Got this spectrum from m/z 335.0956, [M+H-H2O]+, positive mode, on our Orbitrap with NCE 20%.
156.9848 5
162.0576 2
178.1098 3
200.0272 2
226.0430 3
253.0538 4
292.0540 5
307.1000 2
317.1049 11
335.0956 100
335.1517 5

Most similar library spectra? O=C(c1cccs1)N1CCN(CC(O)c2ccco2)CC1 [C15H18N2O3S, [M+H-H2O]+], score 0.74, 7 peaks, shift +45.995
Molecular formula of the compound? C17H18ClFN2O3
Rings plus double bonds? 9
Inferred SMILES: O=C(c1c(F)cccc1Cl)N1CCN(CC(O)c2ccco2)CC1
